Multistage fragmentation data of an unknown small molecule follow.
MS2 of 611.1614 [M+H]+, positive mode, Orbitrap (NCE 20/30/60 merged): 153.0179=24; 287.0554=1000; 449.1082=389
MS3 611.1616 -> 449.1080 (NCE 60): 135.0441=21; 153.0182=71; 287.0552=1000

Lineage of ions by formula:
C27H31O16+ -(C6H10O5)-> C21H21O11+
Q: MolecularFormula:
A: C27H30O16
Q: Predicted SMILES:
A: O=c1cc(-c2ccc(OC3OC(CO)C(O)C(O)C3O)c(OC3OC(CO)C(O)C(O)C3O)c2)oc2cc(O)cc(O)c12
Q: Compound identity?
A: Luteolin 3',4'-di-O-beta-D-glucopyranoside
